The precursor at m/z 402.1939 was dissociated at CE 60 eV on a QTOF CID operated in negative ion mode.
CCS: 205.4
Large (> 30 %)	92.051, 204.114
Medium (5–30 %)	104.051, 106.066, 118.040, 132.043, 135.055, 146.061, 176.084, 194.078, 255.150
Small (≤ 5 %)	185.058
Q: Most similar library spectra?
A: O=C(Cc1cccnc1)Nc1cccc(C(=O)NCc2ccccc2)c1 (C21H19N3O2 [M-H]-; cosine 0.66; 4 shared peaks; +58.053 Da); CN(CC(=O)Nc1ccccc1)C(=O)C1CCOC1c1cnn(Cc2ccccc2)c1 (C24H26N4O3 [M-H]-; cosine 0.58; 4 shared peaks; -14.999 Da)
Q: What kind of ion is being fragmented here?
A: [M-H]-
Q: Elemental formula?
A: C23H25N5O2
Q: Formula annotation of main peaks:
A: 255.150 C16H19N2O-, 204.114 C11H14N3O-, 146.061 C9H8NO-, 135.055 C7H7N2O-, 132.043 C8H6NO-, 118.040 C6H4N3-, 104.051 C7H6N-, 92.051 C6H6N-
Q: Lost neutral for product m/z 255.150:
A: C7H5N3O
Q: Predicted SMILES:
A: O=C(CCN1CC2CCCC2(c2nc(-c3cccnc3)no2)C1)Nc1ccccc1
